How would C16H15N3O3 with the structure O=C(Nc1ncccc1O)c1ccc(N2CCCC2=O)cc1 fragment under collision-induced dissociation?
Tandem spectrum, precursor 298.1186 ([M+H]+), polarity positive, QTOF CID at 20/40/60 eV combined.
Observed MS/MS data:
strong (>30%): 188.071
medium (5-30%): 298.119 280.108 160.077 132.046 120.045 117.058 104.050
weak (<5%): 132.081 131.074 115.055 105.058 92.050
Ion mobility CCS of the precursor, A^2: 173.2
